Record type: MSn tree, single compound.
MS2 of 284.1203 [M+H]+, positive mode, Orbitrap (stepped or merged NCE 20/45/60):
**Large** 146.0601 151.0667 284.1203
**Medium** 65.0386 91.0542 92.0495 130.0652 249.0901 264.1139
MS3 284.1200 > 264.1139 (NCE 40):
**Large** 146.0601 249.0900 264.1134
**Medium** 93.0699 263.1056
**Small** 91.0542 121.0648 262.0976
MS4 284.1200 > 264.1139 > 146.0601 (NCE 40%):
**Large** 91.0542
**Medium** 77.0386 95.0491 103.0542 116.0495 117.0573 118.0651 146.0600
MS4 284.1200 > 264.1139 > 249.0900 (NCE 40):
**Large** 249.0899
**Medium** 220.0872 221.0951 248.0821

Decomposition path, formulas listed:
C16H15FN3O+ -(FH)-> C16H14N3O+ -(CH3)-> C15H11N3O+
Molecular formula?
C16H14FN3O
Compound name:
afloqualone
Give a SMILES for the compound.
Cc1ccccc1-n1c(CF)nc2ccc(N)cc2c1=O
